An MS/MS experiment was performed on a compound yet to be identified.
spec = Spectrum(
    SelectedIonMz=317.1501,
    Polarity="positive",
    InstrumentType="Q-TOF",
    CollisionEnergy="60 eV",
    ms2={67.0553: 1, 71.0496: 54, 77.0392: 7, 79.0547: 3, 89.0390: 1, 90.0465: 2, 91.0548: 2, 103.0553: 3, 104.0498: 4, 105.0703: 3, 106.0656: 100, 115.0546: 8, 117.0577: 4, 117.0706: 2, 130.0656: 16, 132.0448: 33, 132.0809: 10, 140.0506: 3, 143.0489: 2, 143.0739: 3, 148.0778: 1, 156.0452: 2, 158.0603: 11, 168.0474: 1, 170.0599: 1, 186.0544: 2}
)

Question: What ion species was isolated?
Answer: [M+H]+
Question: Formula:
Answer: C17H20N2O4
Question: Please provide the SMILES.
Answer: O=C1CC(Cc2ccc(NC(=O)CC3CCCO3)cc2)C(=O)N1
